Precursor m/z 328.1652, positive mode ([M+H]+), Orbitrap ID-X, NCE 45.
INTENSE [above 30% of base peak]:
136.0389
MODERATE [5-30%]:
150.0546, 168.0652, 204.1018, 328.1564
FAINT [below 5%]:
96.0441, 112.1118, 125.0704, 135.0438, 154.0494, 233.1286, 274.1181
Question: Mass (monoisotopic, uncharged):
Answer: 327.1583
Question: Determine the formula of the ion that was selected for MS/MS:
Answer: C18H22N3O3+
Question: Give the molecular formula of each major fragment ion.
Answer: 233.1286 C13H17N2O2+; 204.1018 C12H14NO2+; 150.0546 C8H8NO2+; 136.0389 C7H6NO2+; 125.0704 C6H9N2O+
Question: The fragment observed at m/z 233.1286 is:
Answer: C13H17N2O2+
Question: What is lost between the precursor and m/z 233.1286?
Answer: C5H5NO
Question: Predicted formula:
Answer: C18H21N3O3
Question: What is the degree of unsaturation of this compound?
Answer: 10
Question: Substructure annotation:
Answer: amide; methoxy; pyridine; piperidine
Question: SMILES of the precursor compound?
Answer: COc1ncccc1C(=O)N1CCCC(COc2ccncc2)C1
